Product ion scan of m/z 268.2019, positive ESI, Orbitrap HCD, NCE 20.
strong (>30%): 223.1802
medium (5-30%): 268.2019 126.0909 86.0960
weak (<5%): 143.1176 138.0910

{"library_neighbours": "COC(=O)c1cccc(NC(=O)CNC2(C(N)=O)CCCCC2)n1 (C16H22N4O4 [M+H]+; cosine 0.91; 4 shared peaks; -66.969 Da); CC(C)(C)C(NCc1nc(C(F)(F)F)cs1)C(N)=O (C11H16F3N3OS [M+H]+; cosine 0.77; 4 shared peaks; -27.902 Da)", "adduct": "[M+H]+", "formula": "C14H25N3O2", "fragments": "223.1802 C13H23N2O+, 143.1176 C7H15N2O+, 126.0909 C7H12NO+, 86.0960 C5H12N+", "smiles": "C(NC(C)(C(N)=O)C(C)C)c1nc(C(C)(C)C)co1"}
